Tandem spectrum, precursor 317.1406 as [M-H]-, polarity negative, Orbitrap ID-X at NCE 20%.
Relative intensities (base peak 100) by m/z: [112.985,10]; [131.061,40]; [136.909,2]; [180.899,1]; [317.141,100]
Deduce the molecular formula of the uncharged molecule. C19H18N4O. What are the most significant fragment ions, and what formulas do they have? 131.061 C8H7N2-. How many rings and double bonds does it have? 13. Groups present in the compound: urea; benzene ring; indole. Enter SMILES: O=C(NCCn1ccc2ccccc21)Nc1c[nH]c2ccccc12.
